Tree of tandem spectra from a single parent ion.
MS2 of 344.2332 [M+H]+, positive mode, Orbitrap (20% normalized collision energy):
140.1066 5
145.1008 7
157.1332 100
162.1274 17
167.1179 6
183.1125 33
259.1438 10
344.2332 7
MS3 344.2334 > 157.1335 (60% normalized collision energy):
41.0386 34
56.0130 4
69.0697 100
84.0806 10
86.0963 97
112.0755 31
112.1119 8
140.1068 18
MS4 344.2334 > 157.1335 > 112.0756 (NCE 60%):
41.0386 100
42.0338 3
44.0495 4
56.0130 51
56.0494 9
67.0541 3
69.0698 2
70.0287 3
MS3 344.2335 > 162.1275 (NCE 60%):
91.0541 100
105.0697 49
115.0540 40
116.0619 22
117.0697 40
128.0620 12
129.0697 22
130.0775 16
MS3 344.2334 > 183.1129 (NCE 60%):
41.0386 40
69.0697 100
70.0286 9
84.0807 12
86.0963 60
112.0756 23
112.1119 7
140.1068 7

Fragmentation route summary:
C20H30N3O2+ -(C12H13NO)-> C8H17N2O+ -(C2H7N)-> C6H10NO+
C20H30N3O2+ -(C9H14N2O2)-> C11H16N+
C20H30N3O2+ -(C11H15N)-> C9H15N2O2+
FORMULA	C20H29N3O2
SMILES	C(CNC(=O)NCC1CCCc2ccccc21)C(=O)N1CCCCC1
